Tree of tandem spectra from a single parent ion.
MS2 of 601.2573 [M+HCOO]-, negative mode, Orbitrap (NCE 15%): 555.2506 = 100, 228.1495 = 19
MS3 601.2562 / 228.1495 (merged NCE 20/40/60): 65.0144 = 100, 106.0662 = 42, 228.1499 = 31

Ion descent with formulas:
C32H34FN6O5-, minus C18H16FN3O5 gives C14H18N3-
formula: C31H33FN6O3
class: Azoles / Pyrazoles
name: Pexmetinib
smiles: O=C(NCc1cc(F)ccc1Oc1ccc2c(cnn2CCO)c1)Nc1cc(C(C)(C)C)nn1-c1ccc(C)cc1
